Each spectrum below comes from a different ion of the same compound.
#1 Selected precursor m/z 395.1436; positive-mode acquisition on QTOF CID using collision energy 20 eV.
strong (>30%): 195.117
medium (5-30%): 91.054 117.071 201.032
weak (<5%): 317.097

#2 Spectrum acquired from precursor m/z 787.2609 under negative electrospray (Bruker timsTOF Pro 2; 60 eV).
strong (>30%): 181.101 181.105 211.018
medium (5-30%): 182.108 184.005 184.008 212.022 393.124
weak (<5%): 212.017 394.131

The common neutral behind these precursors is 394.1363 from 395.1436 as [M+H]+, 394.1341 from 787.2609 as [2M-H]-.
formula: C22H22N2O3S
fragments: from the [M+H]+ precursor, 201.032 C7H9N2O3S+, 195.117 C15H15+, 117.071 C9H9+
smiles: CC(CNS(=O)(=O)c1ccc(C(N)=O)cc1)(c1ccccc1)c1ccccc1
name: 4-[(2,2-diphenylpropyl)sulfamoyl]benzamide
